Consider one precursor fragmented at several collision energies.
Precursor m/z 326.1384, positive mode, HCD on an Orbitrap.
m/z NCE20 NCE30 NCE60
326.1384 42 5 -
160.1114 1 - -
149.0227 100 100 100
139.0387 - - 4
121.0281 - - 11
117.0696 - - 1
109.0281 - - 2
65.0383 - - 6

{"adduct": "[M+H]+", "formula": "C19H19NO4", "smiles": "CN(CC1Cc2ccccc2CO1)C(=O)c1ccc2c(c1)OCO2"}
